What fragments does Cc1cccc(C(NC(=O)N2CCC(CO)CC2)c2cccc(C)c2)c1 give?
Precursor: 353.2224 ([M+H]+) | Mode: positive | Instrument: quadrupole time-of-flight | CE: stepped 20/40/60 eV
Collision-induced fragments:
195.1178: 1000 C15H15+
180.0941: 461 C14H12+
165.0708: 419
179.0862: 88 C14H11+
353.2233: 75 C22H29N2O2+
167.0847: 32
116.1078: 29 C6H14NO+
178.0785: 24 C14H10+
